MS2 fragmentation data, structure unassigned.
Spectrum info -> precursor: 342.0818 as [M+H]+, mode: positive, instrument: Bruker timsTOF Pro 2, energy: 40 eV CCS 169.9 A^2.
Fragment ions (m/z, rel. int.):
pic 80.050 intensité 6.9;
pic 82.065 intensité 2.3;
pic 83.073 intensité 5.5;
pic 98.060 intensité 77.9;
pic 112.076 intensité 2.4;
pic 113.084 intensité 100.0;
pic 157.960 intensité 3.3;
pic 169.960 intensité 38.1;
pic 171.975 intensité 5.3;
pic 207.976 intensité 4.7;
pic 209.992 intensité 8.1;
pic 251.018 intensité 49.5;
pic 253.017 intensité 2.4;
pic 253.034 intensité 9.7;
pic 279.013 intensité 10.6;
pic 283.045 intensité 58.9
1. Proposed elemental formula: C14H20BrN3O2
2. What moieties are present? amide; methoxy; tertiary amine; pyridine; pyrrolidine; aryl bromide
3. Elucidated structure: CNC(=O)C1(COC)CCCN1Cc1ccc(Br)cn1
